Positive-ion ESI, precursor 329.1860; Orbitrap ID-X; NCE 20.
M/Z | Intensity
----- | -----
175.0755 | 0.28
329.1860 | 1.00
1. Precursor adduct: [M+H]+
2. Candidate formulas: C19H24N2O3 (+0.1 ppm), C10H26FN6O3P (-0.2 ppm), C12H21FN8O2 (+4.8 ppm); 19 CHNOPSFCl formulas within 5 ppm
3. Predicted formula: C19H24N2O3
4. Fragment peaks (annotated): 175.0755 C11H11O2+
5. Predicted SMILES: N1CC2(CCN(C(=O)c3cccc4c3OCC4(C)C)CC2)CC1=O
6. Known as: 8-(3,3-dimethyl-2,3-dihydro-1-benzofuran-7-carbonyl)-2,8-diazaspiro[4.5]decan-3-one
